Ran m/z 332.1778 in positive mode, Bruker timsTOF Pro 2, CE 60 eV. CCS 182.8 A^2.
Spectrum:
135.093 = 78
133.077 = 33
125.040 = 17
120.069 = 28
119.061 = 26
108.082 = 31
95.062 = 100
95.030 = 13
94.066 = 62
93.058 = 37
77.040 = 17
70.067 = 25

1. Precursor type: [M+H]+
2. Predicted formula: C18H22FN3O2
3. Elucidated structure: Cn1cc(C2CCCN2C(=O)CCCOc2cccc(F)c2)cn1
